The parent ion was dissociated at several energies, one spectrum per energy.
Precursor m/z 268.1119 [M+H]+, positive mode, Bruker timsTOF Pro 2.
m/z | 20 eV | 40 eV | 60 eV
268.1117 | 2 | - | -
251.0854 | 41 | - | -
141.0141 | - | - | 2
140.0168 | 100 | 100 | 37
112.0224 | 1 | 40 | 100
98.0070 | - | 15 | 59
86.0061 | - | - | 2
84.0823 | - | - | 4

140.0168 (C6H6NOS+) rules the low-energy spectrum, and 112.0224 (C5H6NS+) rules the high-energy one.
1. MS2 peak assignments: 251.0854 C12H15N2O2S+; 140.0168 C6H6NOS+; 112.0224 C5H6NS+; 98.0070 C4H4NS+
2. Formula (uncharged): C12H17N3O2S
3. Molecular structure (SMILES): O=C(N)C1CCCCN1C(=O)CCc1nccs1
